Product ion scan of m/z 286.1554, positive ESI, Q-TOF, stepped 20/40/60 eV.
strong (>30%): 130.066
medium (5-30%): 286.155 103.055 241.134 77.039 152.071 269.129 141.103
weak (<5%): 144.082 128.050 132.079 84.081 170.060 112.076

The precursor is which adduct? [M+H]+
State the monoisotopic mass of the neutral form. 285.1477
Precursor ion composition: C16H20N3O2+
Which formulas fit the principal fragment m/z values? 269.129 C16H17N2O2+; 241.134 C15H17N2O+; 152.071 C8H10NO2+; 141.103 C7H13N2O+; 130.066 C9H8N+; 128.050 C9H6N+; 77.039 C6H5+
Which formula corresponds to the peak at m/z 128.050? C9H6N+
Which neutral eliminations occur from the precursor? H3N (ammonia) to 269.129; CH3NO (formamide (or NH3 + CO)) to 241.134
Are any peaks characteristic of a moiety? 77.039 = phenyl
Formula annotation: C16H19N3O2
What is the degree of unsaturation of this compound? 9
Contained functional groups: amide, benzene ring, indole, piperidine
SMILES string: NC(=O)C1CCCN(C(=O)Cn2ccc3ccccc32)C1
